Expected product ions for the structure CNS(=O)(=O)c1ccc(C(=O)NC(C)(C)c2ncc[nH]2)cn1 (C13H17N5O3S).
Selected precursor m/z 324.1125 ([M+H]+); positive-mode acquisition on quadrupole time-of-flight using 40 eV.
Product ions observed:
109.076  1.000 C6H9N2+
69.045  0.091 C3H5N2+
152.108  0.075
135.056  0.047 C7H7N2O+
124.113  0.036
173.071  0.027
